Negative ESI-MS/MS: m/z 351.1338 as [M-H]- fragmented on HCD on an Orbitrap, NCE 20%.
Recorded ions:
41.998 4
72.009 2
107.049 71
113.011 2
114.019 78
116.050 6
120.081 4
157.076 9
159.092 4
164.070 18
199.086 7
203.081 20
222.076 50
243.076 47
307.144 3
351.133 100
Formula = C20H20N2O4
Class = Amino acids, peptides, and analogues
Smiles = Cc1ccccc1OCC(=O)NC(Cc1c[nH]c2ccccc12)C(=O)O
